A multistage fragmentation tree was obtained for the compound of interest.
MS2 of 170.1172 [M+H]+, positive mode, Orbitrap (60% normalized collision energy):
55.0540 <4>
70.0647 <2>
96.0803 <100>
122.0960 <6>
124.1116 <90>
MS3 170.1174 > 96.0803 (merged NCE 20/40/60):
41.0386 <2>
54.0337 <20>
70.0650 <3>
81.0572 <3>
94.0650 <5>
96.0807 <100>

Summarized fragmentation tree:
C9H16NO2+ -(C3H6O2)-> C6H10N+
Formula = C9H15NO2
Smiles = O=C(O)C1CCCC2CCCN21
